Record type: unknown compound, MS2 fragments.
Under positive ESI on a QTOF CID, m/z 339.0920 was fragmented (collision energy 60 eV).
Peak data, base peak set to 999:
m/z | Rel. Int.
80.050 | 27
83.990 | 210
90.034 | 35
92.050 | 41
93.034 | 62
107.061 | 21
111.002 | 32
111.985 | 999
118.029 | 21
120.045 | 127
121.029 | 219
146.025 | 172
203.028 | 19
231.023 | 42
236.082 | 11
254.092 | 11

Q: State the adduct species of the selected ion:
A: [M+H]+
Q: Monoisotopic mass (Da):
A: 338.0837
Q: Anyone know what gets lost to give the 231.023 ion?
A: C6H8N2
Q: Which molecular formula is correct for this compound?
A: C17H14N4O2S
Q: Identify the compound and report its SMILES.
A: O=C(NCc1ccncc1)c1ccc(NC(=O)c2cscn2)cc1
